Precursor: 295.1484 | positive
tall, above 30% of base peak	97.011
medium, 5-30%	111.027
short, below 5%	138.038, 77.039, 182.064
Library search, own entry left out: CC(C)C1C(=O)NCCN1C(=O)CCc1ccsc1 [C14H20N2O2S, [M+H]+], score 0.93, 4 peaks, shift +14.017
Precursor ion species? [M+H]+
Formulas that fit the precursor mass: C12H20F6O (-2.4 ppm), C15H22N2O2S (+3.1 ppm), C13H24FO4P (+5.1 ppm), C17H20F2O2 (-6.8 ppm); 25 CHNOPSFCl formulas within 10 ppm
Formula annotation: C15H22N2O2S
Report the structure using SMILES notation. CC(C)CC1C(=O)NCCN1C(=O)CCc1ccsc1
Structure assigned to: 3-(2-methylpropyl)-4-[3-(thiophen-3-yl)propanoyl]piperazin-2-one
Which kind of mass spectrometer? Bruker timsTOF Pro 2
Energy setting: 60 eV
Collision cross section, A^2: 170.7
